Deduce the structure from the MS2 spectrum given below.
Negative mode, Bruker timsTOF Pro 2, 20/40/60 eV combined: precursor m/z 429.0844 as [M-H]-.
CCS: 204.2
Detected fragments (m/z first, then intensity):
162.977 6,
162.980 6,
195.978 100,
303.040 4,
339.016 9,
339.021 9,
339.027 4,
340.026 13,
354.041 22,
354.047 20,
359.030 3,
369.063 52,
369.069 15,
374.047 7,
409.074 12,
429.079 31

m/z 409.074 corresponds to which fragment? C19H16ClF2N2O4-
What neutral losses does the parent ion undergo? FH (hydrogen fluoride) to 409.074
Which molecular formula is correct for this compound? C19H18ClF3N2O4
What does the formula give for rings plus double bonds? 10
Key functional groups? amide; methoxy; benzene ring; pyridine; trifluoromethyl; aryl chloride
Which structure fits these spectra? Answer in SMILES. COc1cc2c(cc1OC)CN(C(=O)Cn1cc(C(F)(F)F)cc(Cl)c1=O)CC2
